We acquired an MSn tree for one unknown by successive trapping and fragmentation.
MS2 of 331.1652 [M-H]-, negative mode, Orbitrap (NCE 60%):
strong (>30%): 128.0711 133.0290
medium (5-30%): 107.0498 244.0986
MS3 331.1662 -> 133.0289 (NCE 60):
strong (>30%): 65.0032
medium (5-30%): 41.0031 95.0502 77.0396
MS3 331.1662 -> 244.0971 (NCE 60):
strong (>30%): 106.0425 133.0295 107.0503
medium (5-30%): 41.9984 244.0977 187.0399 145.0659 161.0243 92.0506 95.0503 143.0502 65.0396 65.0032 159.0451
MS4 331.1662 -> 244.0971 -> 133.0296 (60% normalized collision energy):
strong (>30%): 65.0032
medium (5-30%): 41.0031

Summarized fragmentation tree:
C18H23N2O4- -(C10H18N2O2)-> C8H5O2-
C18H23N2O4- -(C4H9NO)-> C14H14NO3- -(C6H9NO)-> C8H5O2-
{"formula": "C18H24N2O4", "smiles": "O=C(Cc1cccc(O)c1)N1CCC(C(=O)N2CCOCC2)CC1"}
